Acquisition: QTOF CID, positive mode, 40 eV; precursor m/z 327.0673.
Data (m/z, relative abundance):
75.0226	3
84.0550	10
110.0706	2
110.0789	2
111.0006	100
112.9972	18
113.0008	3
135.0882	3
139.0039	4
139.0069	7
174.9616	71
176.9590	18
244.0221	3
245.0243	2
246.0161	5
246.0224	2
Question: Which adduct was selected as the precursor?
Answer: [M+H]+
Question: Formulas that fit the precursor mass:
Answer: C13H15ClN4O2S (-1.2 ppm), C12H20Cl2N2O2S (-6.8 ppm), C10H14Cl2F2N6 (-7.6 ppm); 96 CHNOPSFCl formulas within 10 ppm
Question: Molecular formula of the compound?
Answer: C13H15ClN4O2S
Question: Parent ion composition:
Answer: C13H16ClN4O2S+
Question: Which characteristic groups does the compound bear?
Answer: sulfonamide; benzene ring; pyrrolidine; aryl chloride
Question: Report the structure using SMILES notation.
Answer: n1(C)cnnc1C1CCCN1S(=O)(=O)c1ccc(Cl)cc1
